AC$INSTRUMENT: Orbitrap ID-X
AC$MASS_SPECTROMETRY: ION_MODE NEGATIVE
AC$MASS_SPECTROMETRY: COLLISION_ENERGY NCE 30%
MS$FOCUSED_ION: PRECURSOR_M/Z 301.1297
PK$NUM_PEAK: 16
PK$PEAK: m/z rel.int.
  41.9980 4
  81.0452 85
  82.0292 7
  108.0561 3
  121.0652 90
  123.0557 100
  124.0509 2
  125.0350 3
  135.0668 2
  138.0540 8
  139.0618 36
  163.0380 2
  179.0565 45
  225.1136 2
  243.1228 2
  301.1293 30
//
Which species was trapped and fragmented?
[M-H]-
What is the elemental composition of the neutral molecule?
C15H18N4O3
Formula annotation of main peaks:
179.0565 C7H7N4O2-, 139.0618 C5H7N4O-, 138.0540 C5H6N4O-, 121.0652 C8H9O-, 81.0452 C4H5N2-
Please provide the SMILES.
CCc1ccc(OCC(=O)NNC(=O)c2cc(C)[nH]n2)cc1
